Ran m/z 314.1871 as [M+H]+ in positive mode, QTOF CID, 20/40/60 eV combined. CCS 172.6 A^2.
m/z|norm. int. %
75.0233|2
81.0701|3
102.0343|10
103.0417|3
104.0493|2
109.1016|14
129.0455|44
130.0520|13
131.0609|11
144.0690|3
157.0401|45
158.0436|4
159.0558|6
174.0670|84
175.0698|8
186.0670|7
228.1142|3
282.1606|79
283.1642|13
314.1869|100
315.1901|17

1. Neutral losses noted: CH4O (methanol) to 282.1606
2. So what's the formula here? C18H23N3O2
3. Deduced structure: COC1CCC(CCNC(=O)c2ccnc3ccncc23)CC1
